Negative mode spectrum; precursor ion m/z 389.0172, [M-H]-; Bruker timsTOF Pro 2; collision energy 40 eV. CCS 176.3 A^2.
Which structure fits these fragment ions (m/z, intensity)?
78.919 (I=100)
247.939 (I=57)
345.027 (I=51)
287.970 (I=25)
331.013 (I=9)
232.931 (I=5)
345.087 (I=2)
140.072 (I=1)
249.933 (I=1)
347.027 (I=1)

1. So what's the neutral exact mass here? 390.0249
2. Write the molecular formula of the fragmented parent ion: C14H18BrN2O4S-
3. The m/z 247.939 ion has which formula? C7H7BrNO2S-
4. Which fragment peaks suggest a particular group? 78.919 = bromide
5. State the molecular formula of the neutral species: C14H19BrN2O4S
6. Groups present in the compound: carboxylic acid; tertiary amine; sulfonamide; benzene ring; piperidine; aryl bromide
7. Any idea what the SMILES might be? Cc1cc(Br)cc(S(=O)(=O)NC2CCN(CC(=O)O)CC2)c1
